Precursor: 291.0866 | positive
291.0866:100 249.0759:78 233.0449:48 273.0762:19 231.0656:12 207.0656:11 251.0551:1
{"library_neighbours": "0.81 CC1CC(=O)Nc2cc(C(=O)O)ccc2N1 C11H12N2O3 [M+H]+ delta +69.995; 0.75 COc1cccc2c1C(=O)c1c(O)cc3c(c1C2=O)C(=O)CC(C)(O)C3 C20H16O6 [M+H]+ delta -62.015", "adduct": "[M+H]+", "neutral_mass": "290.0790", "candidate_formulas": "C15H14O6 (+1.0 ppm), C8H12ClFN8O (-4.6 ppm), C9H15F4N2O2P (-4.8 ppm); 26 CHNOPSFCl formulas within 5 ppm", "formula": "C15H14O6", "class": "Naphthopyrans / Naphthopyranones", "np_class": "Polyketides / Naphthalenes / Naphthalenes and derivatives", "smiles": "OC1(C)CC(=O)c2c(cc3cc(O)cc(OC)c3c2O)O1", "name": "O8-Demethylfonsecin B", "main_genus": "Aspergillus", "instrument": "Orbitrap ID-X", "collision_energy": "NCE 20"}
